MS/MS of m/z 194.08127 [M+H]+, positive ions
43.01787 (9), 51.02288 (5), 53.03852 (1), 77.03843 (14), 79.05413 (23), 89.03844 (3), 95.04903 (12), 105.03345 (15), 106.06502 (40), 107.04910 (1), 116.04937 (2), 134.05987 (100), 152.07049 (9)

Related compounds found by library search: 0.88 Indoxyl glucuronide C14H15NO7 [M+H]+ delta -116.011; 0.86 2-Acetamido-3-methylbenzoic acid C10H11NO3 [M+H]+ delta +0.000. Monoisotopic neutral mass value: 193.0739. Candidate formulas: C10H11NO3 (+0.5 ppm), C8H13F2NS (+1.6 ppm), C5H12ClN5O (+5.0 ppm). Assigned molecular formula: C10H11NO3. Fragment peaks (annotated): 152.07049 C8H10NO2+; 134.05987 C8H8NO+; 106.06502 C7H8N+; 105.03345 C7H5O+; 89.03844 C7H5+; 79.05413 C6H7+; 77.03843 C6H5+; 43.01787 C2H3O+. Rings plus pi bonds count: 6. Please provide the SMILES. c1ccc(CC(=O)O)c(NC(C)=O)c1. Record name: 2-(2-acetamidophenyl)acetic acid. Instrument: Orbitrap ID-X, MSn scans merged into one pseudo-MS2. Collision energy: stepped or merged NCE 15/20/40/60.
